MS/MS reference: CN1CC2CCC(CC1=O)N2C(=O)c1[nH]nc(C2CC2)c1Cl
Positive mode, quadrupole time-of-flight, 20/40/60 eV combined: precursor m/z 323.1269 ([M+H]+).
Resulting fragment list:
| m/z | rel. int. | ion |
|---|---|---|
| 281.117 | 100 | C13H18ClN4O+ |
| 323.128 | 96 | C15H20ClN4O2+ |
| 169.017 | 77 | C7H6ClN2O+ |
| 77.039 | 37 | C6H5+ |
| 305.116 | 31 | C15H18ClN4O+ |
| 96.081 | 28 | C6H10N+ |
| 82.065 | 20 | C5H8N+ |
| 113.108 | 12 | C6H13N2+ |
| 79.055 | 12 | C6H7+ |
| 137.108 | 10 | C8H13N2+ |
| 81.071 | 8 | C6H9+ |
| 253.122 | 8 | C12H18ClN4+ |
| 138.091 | 6 | C8H12NO+ |
CCS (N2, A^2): 172.9
